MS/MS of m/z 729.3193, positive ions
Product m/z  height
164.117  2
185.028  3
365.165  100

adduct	[2M+H]+
formula	C17H24N4O3S
smiles	CCOc1ccc(S(=O)(=O)NC2CCc3nnc(C(C)C)n3C2)cc1
instrument	Bruker timsTOF Pro 2
collision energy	20/40/60 eV combined
ccs	267.2
